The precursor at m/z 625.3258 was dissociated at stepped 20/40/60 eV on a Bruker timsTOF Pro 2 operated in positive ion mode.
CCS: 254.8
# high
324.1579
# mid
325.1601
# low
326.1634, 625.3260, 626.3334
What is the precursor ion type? [2M+Na]+. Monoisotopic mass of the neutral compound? 301.1678. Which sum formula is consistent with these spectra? C18H23NO3. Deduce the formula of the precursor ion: C36H46N2NaO6+.
